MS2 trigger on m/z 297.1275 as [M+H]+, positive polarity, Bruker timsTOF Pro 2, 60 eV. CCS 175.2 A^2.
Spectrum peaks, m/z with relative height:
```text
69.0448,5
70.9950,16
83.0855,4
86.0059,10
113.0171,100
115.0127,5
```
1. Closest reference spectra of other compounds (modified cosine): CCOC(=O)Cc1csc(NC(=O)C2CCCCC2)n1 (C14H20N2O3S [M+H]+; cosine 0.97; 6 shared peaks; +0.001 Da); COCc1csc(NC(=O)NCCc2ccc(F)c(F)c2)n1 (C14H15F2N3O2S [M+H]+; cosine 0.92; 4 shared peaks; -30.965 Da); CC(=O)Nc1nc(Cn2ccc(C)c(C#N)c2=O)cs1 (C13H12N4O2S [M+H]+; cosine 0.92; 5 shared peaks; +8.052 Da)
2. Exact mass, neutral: 296.1195
3. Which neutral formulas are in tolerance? C14H20N2O3S (+2.6 ppm), C11H18F6O2 (-3.0 ppm), C13H25ClO3S (-3.6 ppm); 32 CHNOPSFCl formulas within 10 ppm
4. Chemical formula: C14H20N2O3S
5. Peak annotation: 113.0171 C4H5N2S+; 86.0059 C3H4NS+; 83.0855 C6H11+
6. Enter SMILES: CCOC(=O)Cc1csc(NC(=O)CC2CCCC2)n1
